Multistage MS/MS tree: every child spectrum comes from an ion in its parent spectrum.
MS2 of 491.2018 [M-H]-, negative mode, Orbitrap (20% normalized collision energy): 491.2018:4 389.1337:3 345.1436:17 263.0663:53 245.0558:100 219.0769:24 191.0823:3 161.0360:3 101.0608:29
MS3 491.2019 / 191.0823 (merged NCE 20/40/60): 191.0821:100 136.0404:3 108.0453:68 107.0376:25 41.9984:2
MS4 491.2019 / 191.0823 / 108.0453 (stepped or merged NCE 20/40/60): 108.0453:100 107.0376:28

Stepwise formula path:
C24H31N2O9-, minus C14H20O7 gives C10H11N2O2-, minus C4H5NO gives C6H6NO-
1. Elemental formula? C24H32N2O9
2. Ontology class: Benzoic acids and derivatives
3. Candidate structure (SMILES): CC=C(NC(=O)c1cccc(NC=O)c1O)C(=O)OC(C)C(OC(=O)C(C)CC)C(CC)C(=O)O
4. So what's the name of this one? 2-ethyl-4-[(z)-2-[(3-formamido-2-hydroxybenzoyl)amino]but-2-enoyl]oxy-3-(2-methylbutanoyloxy)pentanoic acid
